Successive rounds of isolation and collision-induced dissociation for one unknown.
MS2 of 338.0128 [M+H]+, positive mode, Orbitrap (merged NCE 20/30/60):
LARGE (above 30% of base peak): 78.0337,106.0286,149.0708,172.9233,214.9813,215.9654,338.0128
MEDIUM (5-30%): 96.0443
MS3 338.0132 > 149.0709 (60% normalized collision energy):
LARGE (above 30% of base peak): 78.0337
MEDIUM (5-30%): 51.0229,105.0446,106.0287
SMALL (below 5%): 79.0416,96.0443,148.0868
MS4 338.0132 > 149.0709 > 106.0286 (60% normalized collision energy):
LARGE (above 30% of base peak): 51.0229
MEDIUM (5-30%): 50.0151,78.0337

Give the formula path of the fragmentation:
C13H13BrN3O3+ -(C5H4BrNO2)-> C8H9N2O+ -(C2H5N)-> C6H4NO+
Q: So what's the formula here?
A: C13H12BrN3O3
Q: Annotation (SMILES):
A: O=C(NCCNC(=O)c1ccc(Br)o1)c1cccnc1
